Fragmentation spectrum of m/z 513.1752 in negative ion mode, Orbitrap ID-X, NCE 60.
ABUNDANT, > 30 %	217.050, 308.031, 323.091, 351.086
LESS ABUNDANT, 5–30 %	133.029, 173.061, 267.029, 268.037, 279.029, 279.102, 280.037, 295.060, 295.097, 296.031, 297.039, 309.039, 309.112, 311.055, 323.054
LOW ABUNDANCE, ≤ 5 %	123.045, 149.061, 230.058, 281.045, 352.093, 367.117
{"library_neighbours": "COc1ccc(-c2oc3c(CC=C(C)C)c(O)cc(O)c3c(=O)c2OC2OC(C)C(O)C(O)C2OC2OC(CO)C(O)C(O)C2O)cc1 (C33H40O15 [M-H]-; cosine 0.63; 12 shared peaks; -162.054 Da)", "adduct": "[M-H]-", "formula": "C27H30O10", "fragments": "351.086 C20H15O6-; 323.091 C19H15O5-; 308.031 C17H8O6-; 296.031 C16H8O6-; 295.060 C17H11O5-; 280.037 C16H8O5-; 279.029 C16H7O5-; 268.037 C15H8O5-", "rdbe": "13", "name": "Baohuoside I", "smiles": "c1(-c2ccc(OC)cc2)oc2c(CC=C(C)C)c(O)cc(O)c2c(=O)c1OC1OC(C)C(O)C(O)C1O"}
